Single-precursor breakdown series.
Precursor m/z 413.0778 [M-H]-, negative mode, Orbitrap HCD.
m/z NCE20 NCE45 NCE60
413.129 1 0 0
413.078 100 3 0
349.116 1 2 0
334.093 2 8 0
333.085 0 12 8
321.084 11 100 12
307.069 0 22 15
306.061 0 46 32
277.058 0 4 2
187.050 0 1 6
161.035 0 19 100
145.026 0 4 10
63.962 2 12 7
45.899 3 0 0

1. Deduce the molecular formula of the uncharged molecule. C18H17F3N2O4S
2. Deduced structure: COc1ccc(N2CCCS2(=O)=O)cc1NC(=O)c1cccc(C(F)(F)F)c1
